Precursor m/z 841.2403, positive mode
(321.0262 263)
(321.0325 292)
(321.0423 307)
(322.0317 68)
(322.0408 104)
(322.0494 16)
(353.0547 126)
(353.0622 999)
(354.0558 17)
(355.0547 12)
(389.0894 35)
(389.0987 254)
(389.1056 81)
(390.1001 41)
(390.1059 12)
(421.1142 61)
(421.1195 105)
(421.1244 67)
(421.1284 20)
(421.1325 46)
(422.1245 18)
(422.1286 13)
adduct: [2M+H]+
formula: C20H21FN2O5S
smiles: COC(=O)c1ccc(F)c(NC(=O)c2cccc(S(=O)(=O)NC3CCCC3)c2)c1
instrument: Bruker timsTOF Pro 2
collision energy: 40 eV
ccs: 274.0
